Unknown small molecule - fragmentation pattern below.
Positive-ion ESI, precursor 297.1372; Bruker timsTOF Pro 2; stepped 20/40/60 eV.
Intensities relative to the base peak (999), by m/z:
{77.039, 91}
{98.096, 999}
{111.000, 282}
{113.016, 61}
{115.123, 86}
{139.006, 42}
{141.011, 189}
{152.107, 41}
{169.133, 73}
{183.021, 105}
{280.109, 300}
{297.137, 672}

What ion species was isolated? [M+H]+. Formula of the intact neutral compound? C15H21ClN2O2. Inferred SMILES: CC1CC(N)CCN1C(=O)CCOc1ccc(Cl)cc1.
